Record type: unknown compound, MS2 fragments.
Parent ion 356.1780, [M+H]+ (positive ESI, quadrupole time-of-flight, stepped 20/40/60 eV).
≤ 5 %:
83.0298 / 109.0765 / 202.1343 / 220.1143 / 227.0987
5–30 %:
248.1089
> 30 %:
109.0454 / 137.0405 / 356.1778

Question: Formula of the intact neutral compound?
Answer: C20H22FN3O2
Question: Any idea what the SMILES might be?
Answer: Cc1ccc(NC(=O)C2CCCN(C(=O)c3ccc(F)cc3C)C2)nc1
Question: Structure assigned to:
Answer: 1-(4-fluoro-2-methylbenzoyl)-N-(5-methylpyridin-2-yl)piperidine-3-carboxamide
